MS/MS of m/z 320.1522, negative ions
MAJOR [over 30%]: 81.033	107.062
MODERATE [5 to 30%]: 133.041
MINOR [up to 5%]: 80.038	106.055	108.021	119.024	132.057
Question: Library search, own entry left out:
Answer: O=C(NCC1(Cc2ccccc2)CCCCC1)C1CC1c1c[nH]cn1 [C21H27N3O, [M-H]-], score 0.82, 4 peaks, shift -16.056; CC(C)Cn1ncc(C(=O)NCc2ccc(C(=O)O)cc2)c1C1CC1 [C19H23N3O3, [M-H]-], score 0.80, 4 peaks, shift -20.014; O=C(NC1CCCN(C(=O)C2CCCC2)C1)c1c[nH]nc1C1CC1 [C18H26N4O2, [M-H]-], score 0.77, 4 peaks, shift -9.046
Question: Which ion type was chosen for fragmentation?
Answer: [M-H]-
Question: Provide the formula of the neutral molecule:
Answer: C18H19N5O
Question: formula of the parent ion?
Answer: C18H18N5O-
Question: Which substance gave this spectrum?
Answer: 3-cyclopropyl-N-[1-(1-phenylethyl)-1H-pyrazol-4-yl]-1H-pyrazole-4-carboxamide
Question: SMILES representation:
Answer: CC(c1ccccc1)n1cc(NC(=O)c2c[nH]nc2C2CC2)cn1
Question: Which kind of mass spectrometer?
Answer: Bruker timsTOF Pro 2
Question: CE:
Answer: 60 eV
Question: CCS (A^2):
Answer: 191.2
